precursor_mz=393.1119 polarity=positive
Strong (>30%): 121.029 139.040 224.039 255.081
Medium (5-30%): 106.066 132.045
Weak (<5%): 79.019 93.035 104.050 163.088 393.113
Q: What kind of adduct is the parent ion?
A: [M+H]+
Q: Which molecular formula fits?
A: C18H20N2O6S
Q: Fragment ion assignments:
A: 255.081 C11H15N2O3S+, 224.039 C10H10NO3S+, 139.040 C7H7O3+, 132.045 C8H6NO+, 121.029 C7H5O2+
Q: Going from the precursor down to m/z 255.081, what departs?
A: C7H6O3
Q: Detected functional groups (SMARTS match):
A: carboxylic acid; amide; aniline nitrogen; sulfonamide; benzene ring; furan
Q: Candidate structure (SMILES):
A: Cc1oc(CN(C)C(=O)c2ccc(N3CCCS3(=O)=O)cc2)cc1C(=O)O
Q: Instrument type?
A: Bruker timsTOF Pro 2
Q: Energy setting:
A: 20/40/60 eV combined
Q: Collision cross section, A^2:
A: 197.3
